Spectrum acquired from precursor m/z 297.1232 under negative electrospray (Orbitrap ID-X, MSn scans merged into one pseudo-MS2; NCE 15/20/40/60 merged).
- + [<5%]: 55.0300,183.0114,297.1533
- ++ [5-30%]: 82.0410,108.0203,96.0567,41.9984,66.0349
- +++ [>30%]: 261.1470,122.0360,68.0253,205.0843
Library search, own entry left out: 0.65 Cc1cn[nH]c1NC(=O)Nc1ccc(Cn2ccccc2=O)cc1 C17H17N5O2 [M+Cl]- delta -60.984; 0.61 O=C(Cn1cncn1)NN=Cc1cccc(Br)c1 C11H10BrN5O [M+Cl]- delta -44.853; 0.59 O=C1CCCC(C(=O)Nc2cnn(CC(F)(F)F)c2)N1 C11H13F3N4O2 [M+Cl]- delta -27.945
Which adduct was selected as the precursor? [M+Cl]-
What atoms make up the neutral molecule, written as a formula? C12H18N6O
Exercise: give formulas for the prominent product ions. 261.1470 C12H17N6O-; 122.0360 C5H4N3O-; 68.0253 C2H2N3-
Rings/DBs: 7
Suggested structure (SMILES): Cc1cc(NC(=O)Cn2cncn2)n(C(C)(C)C)n1
